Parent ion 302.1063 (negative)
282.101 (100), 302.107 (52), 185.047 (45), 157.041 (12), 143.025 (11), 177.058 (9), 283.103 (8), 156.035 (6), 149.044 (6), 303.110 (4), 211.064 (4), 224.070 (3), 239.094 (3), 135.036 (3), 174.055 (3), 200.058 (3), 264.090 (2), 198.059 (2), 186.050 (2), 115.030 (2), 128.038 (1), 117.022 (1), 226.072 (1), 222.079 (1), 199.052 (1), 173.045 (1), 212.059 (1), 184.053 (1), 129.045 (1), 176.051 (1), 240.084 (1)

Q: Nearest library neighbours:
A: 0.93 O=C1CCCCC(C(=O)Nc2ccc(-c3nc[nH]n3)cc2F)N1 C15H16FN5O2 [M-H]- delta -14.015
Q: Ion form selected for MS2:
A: [M-H]-
Q: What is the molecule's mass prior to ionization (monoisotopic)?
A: 303.1132
Q: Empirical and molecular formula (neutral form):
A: C14H14FN5O2
Q: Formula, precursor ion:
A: C14H13FN5O2-
Q: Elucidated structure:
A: O=C1CCCC(C(=O)Nc2ccc(-c3nc[nH]n3)cc2F)N1
Q: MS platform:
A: Bruker timsTOF Pro 2
Q: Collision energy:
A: stepped 20/40/60 eV
Q: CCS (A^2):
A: 172.1
